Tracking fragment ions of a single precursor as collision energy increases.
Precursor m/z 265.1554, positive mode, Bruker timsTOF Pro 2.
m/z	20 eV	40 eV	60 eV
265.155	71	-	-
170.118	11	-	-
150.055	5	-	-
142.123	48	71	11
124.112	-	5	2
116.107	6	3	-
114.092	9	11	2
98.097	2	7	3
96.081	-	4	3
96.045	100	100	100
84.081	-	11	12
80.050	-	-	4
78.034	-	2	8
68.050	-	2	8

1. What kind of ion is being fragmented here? [M+H]+
2. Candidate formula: C14H20N2O3
3. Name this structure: 1-[(2R,6S)-2,6-dimethylmorpholin-4-yl]-2-(pyridin-3-yloxy)propan-1-one
4. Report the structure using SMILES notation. CC1CN(C(=O)C(C)Oc2cccnc2)CC(C)O1
